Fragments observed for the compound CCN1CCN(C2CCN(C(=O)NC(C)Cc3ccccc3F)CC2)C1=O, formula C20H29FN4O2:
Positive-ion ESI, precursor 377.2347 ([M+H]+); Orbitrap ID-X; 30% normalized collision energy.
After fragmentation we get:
<peaks>
  <Peak mz="84.080" intensity="15" label="C5H10N+"/>
  <Peak mz="115.086" intensity="32" label="C5H11N2O+"/>
  <Peak mz="153.102" intensity="8" label="C8H13N2O+"/>
  <Peak mz="181.133" intensity="6" label="C10H17N2O+"/>
  <Peak mz="184.113" intensity="2"/>
  <Peak mz="196.108" intensity="5" label="C9H14N3O2+"/>
  <Peak mz="198.160" intensity="50" label="C10H20N3O+"/>
  <Peak mz="224.139" intensity="100" label="C11H18N3O2+"/>
</peaks>
